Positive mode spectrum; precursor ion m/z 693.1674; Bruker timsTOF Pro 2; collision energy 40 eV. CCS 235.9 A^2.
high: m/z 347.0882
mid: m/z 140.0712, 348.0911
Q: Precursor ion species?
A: [2M+H]+
Q: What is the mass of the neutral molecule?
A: 346.0799
Q: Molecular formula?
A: C14H16F2N2O4S
Q: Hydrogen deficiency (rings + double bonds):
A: 7
Q: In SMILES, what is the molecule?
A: CN1CCC(C(=O)Nc2cccc(S(=O)(=O)C(F)F)c2)CC1=O
Q: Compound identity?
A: N-(3-difluoromethanesulfonylphenyl)-1-methyl-2-oxopiperidine-4-carboxamide
